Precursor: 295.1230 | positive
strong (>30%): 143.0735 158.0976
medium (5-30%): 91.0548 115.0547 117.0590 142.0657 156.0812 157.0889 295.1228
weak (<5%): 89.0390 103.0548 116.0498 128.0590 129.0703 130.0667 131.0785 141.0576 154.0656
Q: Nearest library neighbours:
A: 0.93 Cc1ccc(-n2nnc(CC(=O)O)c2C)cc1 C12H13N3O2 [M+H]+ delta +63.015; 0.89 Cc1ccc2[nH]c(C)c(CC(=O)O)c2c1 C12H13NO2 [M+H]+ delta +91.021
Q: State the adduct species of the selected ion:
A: [M+H]+
Q: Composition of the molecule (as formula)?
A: C13H18N4O2S
Q: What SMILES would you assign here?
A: CCS(=O)(=O)NCc1cn(-c2c(C)cccc2C)nn1
Q: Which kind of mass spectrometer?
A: Bruker timsTOF Pro 2
Q: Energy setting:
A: 20/40/60 eV combined
Q: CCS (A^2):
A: 166.8
